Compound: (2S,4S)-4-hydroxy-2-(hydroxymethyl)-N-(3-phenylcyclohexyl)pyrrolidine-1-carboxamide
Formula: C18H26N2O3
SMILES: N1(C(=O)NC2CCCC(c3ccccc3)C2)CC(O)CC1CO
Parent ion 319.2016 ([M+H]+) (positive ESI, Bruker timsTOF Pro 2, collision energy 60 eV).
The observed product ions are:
| m/z | intensité | attribution |
| --- | --- | --- |
| 91.055 | 100 | C7H7+ |
| 82.066 | 81 | C5H8N+ |
| 100.076 | 79 | C5H10NO+ |
| 118.087 | 33 | C5H12NO2+ |
| 80.050 | 28 | C5H6N+ |
| 67.043 | 14 | C4H5N+ |
| 117.071 | 8 | C9H9+ |
| 115.055 | 6 | C9H7+ |
| 81.071 | 5 | C6H9+ |
| 79.055 | 3 | C6H7+ |
Collision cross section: 183.6
